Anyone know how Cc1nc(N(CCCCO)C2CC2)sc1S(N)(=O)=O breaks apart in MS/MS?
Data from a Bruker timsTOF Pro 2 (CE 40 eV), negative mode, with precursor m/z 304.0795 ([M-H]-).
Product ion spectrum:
70.997: 44
77.966: 999 = NO2S-
78.973: 36 = HNO2S-
79.982: 263 = H2NO2S-
125.017: 29
148.962: 23
175.971: 41 = C4H4N2O2S2-
202.996: 286 = C6H7N2O2S2-
204.002: 182 = C6H8N2O2S2-
